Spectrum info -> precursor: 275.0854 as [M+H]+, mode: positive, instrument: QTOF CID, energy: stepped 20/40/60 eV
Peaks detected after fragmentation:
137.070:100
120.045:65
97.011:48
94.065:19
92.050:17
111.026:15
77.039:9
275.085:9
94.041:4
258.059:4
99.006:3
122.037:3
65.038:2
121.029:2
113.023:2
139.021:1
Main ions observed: 137.070 C7H9N2O+, 120.045 C7H6NO+, 97.011 C5H5S+, 94.065 C6H8N+, 92.050 C6H6N+
Diagnostic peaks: 77.039 = phenyl
Formula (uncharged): C14H14N2O2S
Does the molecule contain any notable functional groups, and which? amide; benzene ring; thiophene
What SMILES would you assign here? s1ccc(CCC(=O)Nc2ccc(C(N)=O)cc2)c1
